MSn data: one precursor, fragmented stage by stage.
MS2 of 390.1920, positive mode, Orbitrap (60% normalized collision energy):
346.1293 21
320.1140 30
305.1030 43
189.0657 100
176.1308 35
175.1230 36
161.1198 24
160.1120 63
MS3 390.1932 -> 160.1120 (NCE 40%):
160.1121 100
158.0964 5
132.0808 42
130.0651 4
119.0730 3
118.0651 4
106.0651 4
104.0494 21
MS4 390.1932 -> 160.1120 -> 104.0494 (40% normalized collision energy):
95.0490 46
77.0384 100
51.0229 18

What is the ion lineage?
C22H24N5O2+ -(C11H10N4O2)-> C11H14N+ -(C4H8)-> C7H6N+
{"adduct": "[M+H]+", "formula": "C22H23N5O2", "smiles": "O=C(O)c1cccc(Nc2ccnc(Nc3ccc(N4CCCCC4)cc3)n2)c1"}
